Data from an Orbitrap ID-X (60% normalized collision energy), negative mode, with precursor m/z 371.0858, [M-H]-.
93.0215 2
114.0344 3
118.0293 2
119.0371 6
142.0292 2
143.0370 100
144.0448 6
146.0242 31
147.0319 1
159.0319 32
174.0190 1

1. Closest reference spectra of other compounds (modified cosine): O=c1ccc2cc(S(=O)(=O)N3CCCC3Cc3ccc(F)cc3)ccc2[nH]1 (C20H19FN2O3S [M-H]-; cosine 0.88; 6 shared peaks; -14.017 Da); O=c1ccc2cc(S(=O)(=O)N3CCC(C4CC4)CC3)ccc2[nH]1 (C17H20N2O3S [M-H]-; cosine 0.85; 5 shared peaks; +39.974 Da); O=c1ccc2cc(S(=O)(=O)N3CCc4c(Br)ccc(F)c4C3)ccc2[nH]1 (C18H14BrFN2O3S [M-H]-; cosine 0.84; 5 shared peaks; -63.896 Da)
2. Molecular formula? C19H17FN2O3S
3. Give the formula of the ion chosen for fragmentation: C19H16FN2O3S-
4. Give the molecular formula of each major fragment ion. 144.0448 C9H6NO-; 143.0370 C9H5NO-; 114.0344 C8H4N-
5. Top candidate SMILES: Cc1cc(F)cc2c1CN(S(=O)(=O)c1ccc3[nH]c(=O)ccc3c1)CC2
